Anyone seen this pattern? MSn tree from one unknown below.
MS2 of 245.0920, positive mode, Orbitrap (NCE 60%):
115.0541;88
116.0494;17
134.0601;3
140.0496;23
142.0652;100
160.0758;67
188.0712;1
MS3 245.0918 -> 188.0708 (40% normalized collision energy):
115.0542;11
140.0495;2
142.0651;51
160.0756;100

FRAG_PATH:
C13H13N2O3+ -(C2H3NO)-> C11H10NO2+
Adduct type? [M+H]+. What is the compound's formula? C13H12N2O3. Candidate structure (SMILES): Cc1cc(C(=O)NCC(=O)O)nc2ccccc12.
